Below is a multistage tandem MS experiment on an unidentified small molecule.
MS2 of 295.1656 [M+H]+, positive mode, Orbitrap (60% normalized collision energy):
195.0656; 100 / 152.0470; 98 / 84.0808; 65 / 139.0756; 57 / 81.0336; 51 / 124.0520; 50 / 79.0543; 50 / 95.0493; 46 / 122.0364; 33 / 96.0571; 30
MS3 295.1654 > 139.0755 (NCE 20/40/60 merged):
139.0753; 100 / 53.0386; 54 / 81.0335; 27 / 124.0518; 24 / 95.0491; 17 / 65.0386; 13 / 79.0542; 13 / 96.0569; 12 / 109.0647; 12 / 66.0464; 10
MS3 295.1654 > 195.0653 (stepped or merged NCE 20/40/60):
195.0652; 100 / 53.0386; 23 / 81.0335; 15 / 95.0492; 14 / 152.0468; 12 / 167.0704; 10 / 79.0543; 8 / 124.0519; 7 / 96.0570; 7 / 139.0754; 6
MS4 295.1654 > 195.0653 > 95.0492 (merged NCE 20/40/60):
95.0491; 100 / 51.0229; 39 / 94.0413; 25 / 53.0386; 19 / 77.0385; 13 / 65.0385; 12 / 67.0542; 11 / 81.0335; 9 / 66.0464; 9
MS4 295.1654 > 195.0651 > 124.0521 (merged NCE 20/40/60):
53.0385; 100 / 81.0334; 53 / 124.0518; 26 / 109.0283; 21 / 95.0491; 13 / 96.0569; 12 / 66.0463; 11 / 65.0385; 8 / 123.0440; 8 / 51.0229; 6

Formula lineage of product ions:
C15H23N2O4+ -(C7H12N2O2)-> C8H11O2+
C15H23N2O4+ -(C5H12N2)-> C10H11O4+ -(C4H4O3)-> C6H7O+
C15H23N2O4+ -(C5H12N2)-> C10H11O4+ -(C3H3O2)-> C7H8O2+
FORMULA	C15H22N2O4
CLASS	Anisoles
SMILES	COc1cc(C(=O)NC2CCCNC2)cc(OC)c1OC
NAME	troxipide
